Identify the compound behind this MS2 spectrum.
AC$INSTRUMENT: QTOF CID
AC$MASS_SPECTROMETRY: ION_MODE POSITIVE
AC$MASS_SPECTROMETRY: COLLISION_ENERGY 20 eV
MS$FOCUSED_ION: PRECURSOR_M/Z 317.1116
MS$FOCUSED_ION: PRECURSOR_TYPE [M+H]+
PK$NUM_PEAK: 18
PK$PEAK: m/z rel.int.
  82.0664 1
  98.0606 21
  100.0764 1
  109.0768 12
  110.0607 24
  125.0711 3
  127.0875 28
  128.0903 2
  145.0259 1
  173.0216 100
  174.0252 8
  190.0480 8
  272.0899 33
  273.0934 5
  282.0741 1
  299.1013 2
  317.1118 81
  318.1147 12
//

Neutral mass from [M+H]+: 317.1116 - 1.0073 = 316.1043 Da.
A 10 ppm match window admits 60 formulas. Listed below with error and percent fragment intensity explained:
C14H15F3N2O3 +2.7 ppm, 92%
C12H12N8O3 +3.4 ppm, 92%
C12H20N4O2S2 +4.9 ppm, 89%
C16H16N2O5 -5.1 ppm, 87%
C17H14F2N2O2 +6.3 ppm, 92%
Tie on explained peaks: C14H15F3N2O3 vs C12H12N8O3. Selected C14H15F3N2O3 at +2.7 ppm, RDBE 7.
Reading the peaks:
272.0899 C13H13F3NO2+, loss of formamide (or NH3 + CO) (CH3NO)
190.0480 C8H7F3NO+, loss of C6H9NO2
173.0216 C8H4F3O+, loss of C6H12N2O2
127.0875 C6H11N2O+, loss of C8H5F3O2
98.0606 C5H8NO+, loss of C9H8F3NO2
Which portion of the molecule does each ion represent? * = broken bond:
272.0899 *C1(O)CCN(C(=O)c2ccc(F)c(C(F)F)c2)CC1
190.0480 *N(*)C(=O)c1ccc(F)c(C(F)F)c1
173.0216 *C(=O)c1ccc(F)c(C(F)F)c1
127.0875 *N1CCC(*)(C(N)=O)CC1
Everything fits c1cc(C(=O)N2CCC(O)(C(N)=O)CC2)cc(C(F)F)c1F, a C14H15F3N2O3 molecule.
